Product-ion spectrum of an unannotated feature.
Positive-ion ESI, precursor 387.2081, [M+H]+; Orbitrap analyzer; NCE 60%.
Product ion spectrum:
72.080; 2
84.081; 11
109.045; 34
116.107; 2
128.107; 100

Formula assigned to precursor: C22H28FN2O3+. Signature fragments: 109.045 = fluorobenzyl. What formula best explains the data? C22H27FN2O3. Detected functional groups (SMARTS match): amide, tertiary amine, benzene ring, morpholine, aryl fluoride. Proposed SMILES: CC(C)(C(=O)NCc1ccc(OCc2cccc(F)c2)cc1)N1CCOCC1.
